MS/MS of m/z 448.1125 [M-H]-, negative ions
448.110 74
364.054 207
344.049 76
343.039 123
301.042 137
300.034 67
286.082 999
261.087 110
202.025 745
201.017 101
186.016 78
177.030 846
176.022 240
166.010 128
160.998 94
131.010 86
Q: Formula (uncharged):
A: C21H18F3N3O5
Q: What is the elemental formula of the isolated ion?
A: C21H17F3N3O5-
Q: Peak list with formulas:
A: 344.049 C16H8F2N3O4-; 286.082 C14H12N3O4-
Q: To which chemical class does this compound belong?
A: Pyridines and derivatives / Pyridinecarboxylic acids and derivatives
Q: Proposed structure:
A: O=C(NCc1c(F)cc(F)cc1F)c1cn2c(c(O)c1=O)C(=O)N1C3CCC(C3)OC1C2
Q: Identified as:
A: Bictegravir
Q: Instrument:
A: Orbitrap ID-X
Q: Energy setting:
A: 45% (normalized)
